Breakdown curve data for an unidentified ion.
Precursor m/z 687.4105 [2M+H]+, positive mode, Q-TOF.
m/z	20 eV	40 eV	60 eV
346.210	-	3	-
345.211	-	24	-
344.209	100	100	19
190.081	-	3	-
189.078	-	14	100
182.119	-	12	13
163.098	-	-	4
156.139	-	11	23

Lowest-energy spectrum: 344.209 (C18H26N5O2+) on top. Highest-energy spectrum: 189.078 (C9H9N4O+) on top.
Identify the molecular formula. C18H25N5O2
Annotation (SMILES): Cc1nn(C)c2ncc(NC(=O)N3CCCC3C3CCOCC3)cc12
